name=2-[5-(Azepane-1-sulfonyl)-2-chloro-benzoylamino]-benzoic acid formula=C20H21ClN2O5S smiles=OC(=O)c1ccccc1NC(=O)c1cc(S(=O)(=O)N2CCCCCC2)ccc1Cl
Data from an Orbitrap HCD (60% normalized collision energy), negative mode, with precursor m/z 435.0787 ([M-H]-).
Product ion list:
<41.998, 6>(CNO-) <63.962, 11>(O2S-) <64.970, 8>(HO2S-) <118.030, 26>(C7H4NO-) <162.020, 11>(C8H4NO3-) <162.059, 4>(C6H12NO2S-) <165.059, 34> <168.046, 8> <181.053, 11> <193.054, 30> <194.061, 3>(C13H8NO-) <196.041, 9> <197.049, 2> <209.049, 33> <210.056, 100>(C13H8NO2-) <229.021, 2>(C9H10ClN2OS-) <279.082, 5> <327.118, 3>(C18H19N2O2S-) <355.113, 2>(C19H19N2O3S-)
